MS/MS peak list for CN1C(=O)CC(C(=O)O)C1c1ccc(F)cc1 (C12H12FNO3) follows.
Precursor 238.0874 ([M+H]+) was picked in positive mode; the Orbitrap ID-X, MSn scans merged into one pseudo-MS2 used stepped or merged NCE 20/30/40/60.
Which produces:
x = [238.088, 220.077, 207.045, 194.098, 192.082, 179.051, 163.055, 161.040, 151.055, 138.071, 135.060, 133.045, 115.054, 109.045, 107.029, 89.038, 83.029, 58.029, 42.034]
y = [59, 96, 3, 40, 35, 5, 3, 46, 5, 13, 58, 61, 23, 12, 4, 2, 5, 100, 3]
